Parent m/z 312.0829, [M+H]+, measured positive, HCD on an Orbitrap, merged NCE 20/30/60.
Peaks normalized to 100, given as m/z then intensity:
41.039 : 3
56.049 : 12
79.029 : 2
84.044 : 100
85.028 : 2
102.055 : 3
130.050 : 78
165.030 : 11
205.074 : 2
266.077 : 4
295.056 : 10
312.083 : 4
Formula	C12H13N3O7
Smiles	N(C(=O)CCC(N)C(=O)O)c1ccc([N+](=O)[O-])c(C(=O)O)c1
